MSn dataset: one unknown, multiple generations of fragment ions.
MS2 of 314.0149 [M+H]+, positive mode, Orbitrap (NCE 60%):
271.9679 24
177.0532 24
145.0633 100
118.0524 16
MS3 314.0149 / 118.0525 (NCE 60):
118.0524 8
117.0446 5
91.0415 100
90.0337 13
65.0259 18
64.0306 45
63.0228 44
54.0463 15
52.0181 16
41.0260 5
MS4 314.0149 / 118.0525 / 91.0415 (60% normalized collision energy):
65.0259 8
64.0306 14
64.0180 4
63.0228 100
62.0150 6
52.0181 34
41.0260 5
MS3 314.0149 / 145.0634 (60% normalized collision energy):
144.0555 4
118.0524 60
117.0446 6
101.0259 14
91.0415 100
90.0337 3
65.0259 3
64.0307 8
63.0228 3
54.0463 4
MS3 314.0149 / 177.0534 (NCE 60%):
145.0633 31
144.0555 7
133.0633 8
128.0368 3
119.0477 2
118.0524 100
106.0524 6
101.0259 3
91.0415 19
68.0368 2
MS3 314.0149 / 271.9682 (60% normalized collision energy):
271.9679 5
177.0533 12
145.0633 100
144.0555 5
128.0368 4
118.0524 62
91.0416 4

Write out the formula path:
C11H13IN3+, minus C3H6I gives C8H7N3+
C11H13IN3+, minus C3H6 gives C8H7IN3+
Q: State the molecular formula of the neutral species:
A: C11H12IN3
Q: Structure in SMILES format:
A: CC(C)Nc1ncnc2ccc(I)cc12
